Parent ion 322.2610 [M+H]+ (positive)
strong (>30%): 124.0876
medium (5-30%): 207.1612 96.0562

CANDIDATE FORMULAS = C14H32FN5O2 (-0.9 ppm), C15H36N3O2P (-2.5 ppm), C17H31N5O (+2.7 ppm), C16H36ClN3O (-3.0 ppm), C14H35N5OS (-7.8 ppm); 6 CHNOPSFCl formulas within 10 ppm
FORMULA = C17H31N5O
SMILES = CCn1nc(C)c(CN2CCCC2CN2CC(C)OC(C)C2)n1
INSTRUMENT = Bruker timsTOF Pro 2
COLLISION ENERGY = 40 eV
CCS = 176.6
